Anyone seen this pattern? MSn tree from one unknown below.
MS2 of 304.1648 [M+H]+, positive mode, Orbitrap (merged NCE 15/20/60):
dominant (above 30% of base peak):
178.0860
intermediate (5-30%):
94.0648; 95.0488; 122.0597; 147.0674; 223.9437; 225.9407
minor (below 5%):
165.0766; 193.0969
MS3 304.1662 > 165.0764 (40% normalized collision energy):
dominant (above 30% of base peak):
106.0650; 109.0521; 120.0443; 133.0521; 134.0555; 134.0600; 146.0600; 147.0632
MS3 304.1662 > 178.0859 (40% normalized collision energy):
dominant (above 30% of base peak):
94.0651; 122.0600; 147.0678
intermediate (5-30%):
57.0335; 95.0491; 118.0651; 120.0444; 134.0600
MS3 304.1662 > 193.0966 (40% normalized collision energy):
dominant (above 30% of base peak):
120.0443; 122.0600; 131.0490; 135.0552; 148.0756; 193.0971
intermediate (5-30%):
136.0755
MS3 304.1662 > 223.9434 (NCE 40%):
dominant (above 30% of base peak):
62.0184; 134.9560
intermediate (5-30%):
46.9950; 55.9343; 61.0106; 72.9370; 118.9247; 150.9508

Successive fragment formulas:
C16H22N3O3+ -(C6H10N2O)-> C10H12NO2+
C16H22N3O3+ -(C6H9NO)-> C10H13N2O2+
1. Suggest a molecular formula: C16H21N3O3
2. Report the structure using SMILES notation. CC(C)Cc1noc(CN2CC(CO)Oc3ccccc32)n1
